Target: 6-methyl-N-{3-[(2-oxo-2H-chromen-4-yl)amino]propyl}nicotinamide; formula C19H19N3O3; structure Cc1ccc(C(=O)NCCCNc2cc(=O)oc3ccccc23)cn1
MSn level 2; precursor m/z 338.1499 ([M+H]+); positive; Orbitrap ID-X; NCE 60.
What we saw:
120.0439 <100%> (C7H6NO+);
278.0924 <54%>;
110.0595 <27%>;
92.0490 <18%> (C6H6N+);
250.0974 <5%>;
119.0485 <5%> (C8H7O+);
170.0599 <4%> (C11H8NO+);
177.1019 <4%> (C10H13N2O+);
105.0693 <3%>;
91.0539 <3%>;
65.0381 <3%>
